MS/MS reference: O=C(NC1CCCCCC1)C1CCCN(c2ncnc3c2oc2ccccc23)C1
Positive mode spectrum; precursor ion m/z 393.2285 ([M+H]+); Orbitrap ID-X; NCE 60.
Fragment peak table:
55.0541 25 C4H7+
67.0540 10 C5H7+
69.0696 5 C5H9+
94.0648 17 C6H8N+
97.1009 6 C7H13+
112.0754 11 C6H10NO+
186.0659 15 C10H8N3O+
187.0499 91
198.0658 33 C11H8N3O+
212.0816 8 C12H10N3O+
224.0816 31 C13H10N3O+
238.0973 5 C14H12N3O+
252.1128 100 C15H14N3O+
262.0973 26 C16H12N3O+
267.1236 8 C15H15N4O+
268.1078 7 C15H14N3O2+
279.1237 43 C16H15N4O+
280.1078 100 C16H14N3O2+
297.1343 68 C16H17N4O2+
393.2273 82 C23H29N4O2+
